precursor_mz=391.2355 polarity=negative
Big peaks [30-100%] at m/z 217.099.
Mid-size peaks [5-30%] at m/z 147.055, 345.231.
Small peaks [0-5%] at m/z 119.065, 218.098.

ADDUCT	[M+HCOO]-
NEUTRAL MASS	346.2369
FORMULA	C19H30N4O2
SMILES	CC(C)C(=O)Nc1cccc(CNC(=O)N2CCCC(N(C)C)C2)c1
INSTRUMENT	Bruker timsTOF Pro 2
COLLISION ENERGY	40 eV
CCS	199.3
